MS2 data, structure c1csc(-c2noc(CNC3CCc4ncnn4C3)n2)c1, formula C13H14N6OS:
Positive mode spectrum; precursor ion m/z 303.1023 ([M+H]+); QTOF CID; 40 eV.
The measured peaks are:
(82.0650,0.051);
(95.0609,0.039);
(96.0560,0.062);
(120.0558,0.067);
(122.0715,1.000);
(124.0873,0.041);
(125.0173,0.086);
(151.0982,0.379)
